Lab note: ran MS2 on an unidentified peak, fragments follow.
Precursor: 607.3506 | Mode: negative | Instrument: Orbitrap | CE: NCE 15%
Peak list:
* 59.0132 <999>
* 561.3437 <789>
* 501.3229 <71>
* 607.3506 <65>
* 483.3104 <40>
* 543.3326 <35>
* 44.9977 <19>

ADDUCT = [M+HCOO]-
NEUTRAL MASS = 562.3506
PRECURSOR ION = C33H51O10-
FRAGMENTS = 561.3437 C32H49O8-, 543.3326 C32H47O7-, 501.3229 C30H45O6-, 483.3104 C30H43O5-
NEUTRAL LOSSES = CH2O2 (formic acid from the adduct) to 561.3437
FORMULA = C32H50O8
RDBE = 8
CLASS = Lipids and lipid-like molecules > Steroids and steroid derivatives > Cucurbitacins
NP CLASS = Terpenoids; Triterpenoids; Cucurbitane triterpenoids
GROUPS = ester; ketone; alcohol; steroid-type tetracycle
SMILES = CC(=O)OC(C)(C)CCC(=O)C(C)(O)C1C(O)CC2(C)C3CC=C4C(CC(O)C(O)C4(C)C)C3(C)C(=O)CC12C
NAME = Cucurbitacin IIa
MAIN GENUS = Hemsleya
